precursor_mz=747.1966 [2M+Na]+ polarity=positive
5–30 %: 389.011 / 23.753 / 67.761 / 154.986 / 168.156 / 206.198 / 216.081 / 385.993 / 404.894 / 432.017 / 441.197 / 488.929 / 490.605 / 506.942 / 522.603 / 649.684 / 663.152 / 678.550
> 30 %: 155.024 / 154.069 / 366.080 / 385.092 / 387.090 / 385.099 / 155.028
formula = C18H19ClN2O4
groups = ester; amide; methoxy; benzene ring; aryl chloride
smiles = CCC(NC(=O)c1cc(C2CC2)on1)(C(=O)OC)c1ccc(Cl)cc1
instrument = Bruker timsTOF Pro 2
collision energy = 60 eV
ccs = 264.6
